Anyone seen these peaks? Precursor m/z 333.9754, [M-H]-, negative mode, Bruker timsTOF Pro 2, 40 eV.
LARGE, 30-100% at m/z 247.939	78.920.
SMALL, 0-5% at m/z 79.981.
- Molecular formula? C11H14BrNO4S
- Annotated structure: C(CNS(=O)(=O)c1cc(Br)ccc1C)CC(=O)O
